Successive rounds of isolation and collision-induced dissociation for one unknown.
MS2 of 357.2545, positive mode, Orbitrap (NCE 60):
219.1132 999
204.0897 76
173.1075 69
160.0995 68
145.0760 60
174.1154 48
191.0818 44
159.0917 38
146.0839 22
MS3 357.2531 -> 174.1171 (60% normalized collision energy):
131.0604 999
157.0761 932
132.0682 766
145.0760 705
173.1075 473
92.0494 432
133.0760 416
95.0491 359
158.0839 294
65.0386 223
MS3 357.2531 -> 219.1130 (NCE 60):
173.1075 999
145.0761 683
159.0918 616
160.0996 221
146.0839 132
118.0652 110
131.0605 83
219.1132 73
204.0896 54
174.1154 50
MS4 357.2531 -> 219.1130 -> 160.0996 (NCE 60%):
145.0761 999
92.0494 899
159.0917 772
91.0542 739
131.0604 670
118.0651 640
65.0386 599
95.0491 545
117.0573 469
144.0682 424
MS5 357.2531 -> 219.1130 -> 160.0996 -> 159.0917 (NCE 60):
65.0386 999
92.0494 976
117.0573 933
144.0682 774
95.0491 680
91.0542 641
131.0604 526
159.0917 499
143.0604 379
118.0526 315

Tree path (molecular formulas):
C22H33N2O2+ -(C10H18)-> C12H15N2O2+ -(C2H3O2)-> C10H12N2+ -(H)-> C10H11N2+
{"adduct": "[M]+", "formula": "C22H33N2O2+", "smiles": "CCc1n(CC(=O)OC2CC(C)CCC2C(C)C)c2ccccc2[n+]1C"}
